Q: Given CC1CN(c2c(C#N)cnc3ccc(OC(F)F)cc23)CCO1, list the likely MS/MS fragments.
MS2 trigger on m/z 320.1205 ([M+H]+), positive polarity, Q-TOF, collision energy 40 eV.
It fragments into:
167.061;11
168.068;16
183.080;10
185.072;41
194.072;25
195.079;57
209.096;13
212.082;91
215.062;8
221.053;14
226.098;15
234.061;35
235.067;48
242.072;7
249.084;16
253.121;7
261.072;10
262.080;100
276.095;32
320.121;54
CCS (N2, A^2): 168.8
